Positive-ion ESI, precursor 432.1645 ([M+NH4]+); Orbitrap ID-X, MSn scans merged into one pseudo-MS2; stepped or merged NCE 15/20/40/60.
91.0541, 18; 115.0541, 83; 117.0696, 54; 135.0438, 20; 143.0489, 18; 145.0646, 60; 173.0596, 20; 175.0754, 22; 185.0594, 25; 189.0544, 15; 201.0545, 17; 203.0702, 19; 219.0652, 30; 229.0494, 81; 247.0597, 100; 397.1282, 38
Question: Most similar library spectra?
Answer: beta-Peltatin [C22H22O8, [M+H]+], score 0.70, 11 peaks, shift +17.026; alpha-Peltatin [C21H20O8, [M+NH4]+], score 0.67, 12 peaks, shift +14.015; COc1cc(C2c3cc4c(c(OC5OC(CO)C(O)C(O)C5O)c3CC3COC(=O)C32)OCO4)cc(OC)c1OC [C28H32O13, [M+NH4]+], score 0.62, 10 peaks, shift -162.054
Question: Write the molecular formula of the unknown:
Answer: C22H22O8
Question: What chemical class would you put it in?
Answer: Lignan lactones / Podophyllotoxins
Question: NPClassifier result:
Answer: Shikimates and Phenylpropanoids / Lignans
Question: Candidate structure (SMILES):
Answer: COc1cc(C2c3cc4c(cc3C(O)C3COC(=O)C23)OCO4)cc(OC)c1OC
Question: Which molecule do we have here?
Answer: podophyllotoxin
